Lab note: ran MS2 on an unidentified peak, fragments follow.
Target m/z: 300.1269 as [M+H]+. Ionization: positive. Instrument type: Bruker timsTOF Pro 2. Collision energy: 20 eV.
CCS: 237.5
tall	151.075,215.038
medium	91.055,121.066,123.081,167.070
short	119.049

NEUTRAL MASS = 299.1191
PRECURSOR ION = C14H22NO4S+
FORMULA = C14H21NO4S
GROUPS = methoxy, sulfonamide, benzene ring
SMILES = COc1cc(S(=O)(=O)NC2CCCC2)c(OC)cc1C
